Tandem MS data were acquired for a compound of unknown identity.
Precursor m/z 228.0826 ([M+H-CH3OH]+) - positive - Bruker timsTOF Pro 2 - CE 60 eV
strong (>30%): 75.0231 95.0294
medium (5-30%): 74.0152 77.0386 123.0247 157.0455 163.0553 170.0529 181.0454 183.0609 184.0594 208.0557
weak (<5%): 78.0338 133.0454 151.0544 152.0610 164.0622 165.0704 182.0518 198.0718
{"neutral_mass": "259.1009", "formula": "C15H14FNO2", "rdbe": "9", "smiles": "c1cc(F)ccc1C(=O)Nc1cccc(COC)c1"}
